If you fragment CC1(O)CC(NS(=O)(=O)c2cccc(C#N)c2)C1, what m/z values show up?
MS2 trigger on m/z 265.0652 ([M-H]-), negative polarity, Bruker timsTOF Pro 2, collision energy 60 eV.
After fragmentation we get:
117.0460(100)
102.0347(50) = C7H4N-
77.9655(44) = NO2S-
118.0296(19)
90.0342(15)
63.9622(11) = O2S-
79.9812(10) = H2NO2S-
CCS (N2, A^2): 158.5
